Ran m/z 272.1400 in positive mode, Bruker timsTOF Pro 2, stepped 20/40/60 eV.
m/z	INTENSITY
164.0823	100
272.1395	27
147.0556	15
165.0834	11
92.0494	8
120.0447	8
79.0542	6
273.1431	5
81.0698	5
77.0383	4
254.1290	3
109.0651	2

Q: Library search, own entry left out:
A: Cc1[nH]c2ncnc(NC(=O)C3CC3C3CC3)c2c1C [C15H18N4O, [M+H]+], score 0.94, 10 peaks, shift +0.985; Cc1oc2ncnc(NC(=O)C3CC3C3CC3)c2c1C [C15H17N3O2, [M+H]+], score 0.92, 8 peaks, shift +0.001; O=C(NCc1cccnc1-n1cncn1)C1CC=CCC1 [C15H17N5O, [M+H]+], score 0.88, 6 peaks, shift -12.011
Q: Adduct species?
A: [M+H]+
Q: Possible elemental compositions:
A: C10H20F3N3S (-1.0 ppm), C15H17N3O2 (+2.4 ppm), C7H21N5O4S (+4.8 ppm), C11H23ClFNO3 (-8.6 ppm), C8H22FN5S2 (+9.8 ppm); 18 CHNOPSFCl formulas within 10 ppm
Q: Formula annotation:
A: C15H17N3O2
Q: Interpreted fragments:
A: 254.1290 C15H16N3O+, 164.0823 C8H10N3O+, 147.0556 C8H7N2O+, 81.0698 C6H9+, 79.0542 C6H7+
Q: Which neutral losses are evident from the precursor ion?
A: H2O (water) to 254.1290
Q: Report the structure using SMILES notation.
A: C#CCCCCC(=O)Nc1ncnc2oc(C)c(C)c12
